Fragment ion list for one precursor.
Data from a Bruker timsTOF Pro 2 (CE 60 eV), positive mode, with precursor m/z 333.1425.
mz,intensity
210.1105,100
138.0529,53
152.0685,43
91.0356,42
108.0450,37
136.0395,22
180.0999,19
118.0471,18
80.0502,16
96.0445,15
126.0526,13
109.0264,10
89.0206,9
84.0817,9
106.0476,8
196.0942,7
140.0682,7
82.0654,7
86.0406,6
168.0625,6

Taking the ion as [M+H]+, the neutral mass is 333.1425 - 1.0073 = 332.1352 Da.
60 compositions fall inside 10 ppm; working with C15H19F3N2O3 (+1.3 ppm; RDBE 6).
Explained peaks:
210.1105 C9H15F3NO+, loss of C6H5NO2
180.0999 C8H13F3N+, loss of C7H7NO3
152.0685 C6H9F3N+, loss of C9H11NO3
138.0529 C5H7F3N+, loss of C10H13NO3
136.0395 C7H6NO2+, loss of C8H14F3NO
118.0471 C5H6F2N+, loss of C10H14FNO3
91.0356 C4H5F2+, loss of C11H15FN2O3
We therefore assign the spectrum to CC1(C)CN(C(=O)COc2cccnc2)CC(C)(C(F)(F)F)O1, a compound of formula C15H19F3N2O3.
